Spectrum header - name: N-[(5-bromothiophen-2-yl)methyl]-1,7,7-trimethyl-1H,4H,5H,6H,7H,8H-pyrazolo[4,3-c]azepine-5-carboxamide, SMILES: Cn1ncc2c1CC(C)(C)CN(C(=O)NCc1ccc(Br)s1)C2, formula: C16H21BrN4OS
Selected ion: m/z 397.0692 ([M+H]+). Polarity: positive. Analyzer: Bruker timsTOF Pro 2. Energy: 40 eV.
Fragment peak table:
- [109.076,100.0] C6H9N2+
- [137.108,20.1] C8H13N2+
- [151.124,16.3] C9H15N2+
- [163.121,14.0] C10H15N2+
- [174.920,17.2] C5H4BrS+
- [174.923,11.6]
- [177.921,10.5]
- [180.142,16.4]
- [180.151,37.4]
- [397.066,5.4] C16H22BrN4OS+
Collision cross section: 181.7
